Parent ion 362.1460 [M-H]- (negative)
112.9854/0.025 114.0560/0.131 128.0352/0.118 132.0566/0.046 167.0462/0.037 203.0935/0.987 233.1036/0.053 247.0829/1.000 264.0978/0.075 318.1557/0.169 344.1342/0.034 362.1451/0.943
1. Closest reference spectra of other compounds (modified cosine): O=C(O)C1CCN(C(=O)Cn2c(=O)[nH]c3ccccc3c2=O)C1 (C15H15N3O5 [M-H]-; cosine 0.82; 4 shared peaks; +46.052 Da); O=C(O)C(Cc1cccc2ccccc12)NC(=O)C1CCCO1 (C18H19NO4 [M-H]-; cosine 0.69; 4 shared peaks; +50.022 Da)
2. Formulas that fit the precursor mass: C17H28ClFNO2P (+0.7 ppm), C17H22FN5OS (+1.0 ppm), C13H27F2NO6S (+1.5 ppm), C16H21N5O5 (-2.7 ppm); 33 CHNOPSFCl formulas within 5 ppm
3. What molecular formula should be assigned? C16H21N5O5
4. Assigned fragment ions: 318.1557 C15H20N5O3-; 264.0978 C12H14N3O4-; 247.0829 C11H11N4O3-; 233.1036 C11H13N4O2-; 203.0935 C10H11N4O-; 132.0566 C7H6N3-; 128.0352 C5H6NO3-; 114.0560 C5H8NO2-
5. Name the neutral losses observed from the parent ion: CO2 (carbon dioxide) to 318.1557
6. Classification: Organic Polymers / Polypeptides
7. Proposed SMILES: O=C1CCC(C(=O)NC(Cc2cnc[nH]2)C(=O)N2CCCC2C(=O)O)N1
8. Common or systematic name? Pglu-his-pro
9. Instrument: Orbitrap ID-X
10. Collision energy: 20% (normalized)
